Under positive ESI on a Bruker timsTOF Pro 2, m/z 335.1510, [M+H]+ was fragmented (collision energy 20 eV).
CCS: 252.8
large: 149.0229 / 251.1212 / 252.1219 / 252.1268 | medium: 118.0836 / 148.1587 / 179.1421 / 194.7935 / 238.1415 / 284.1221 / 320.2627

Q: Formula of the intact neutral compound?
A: C16H19FN4O3
Q: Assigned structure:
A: Cc1noc(C2CN(C(=O)COc3ccccc3F)CCN2C)n1
Q: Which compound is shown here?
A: 2-(2-fluorophenoxy)-1-[4-methyl-3-(3-methyl-1,2,4-oxadiazol-5-yl)piperazin-1-yl]ethan-1-one
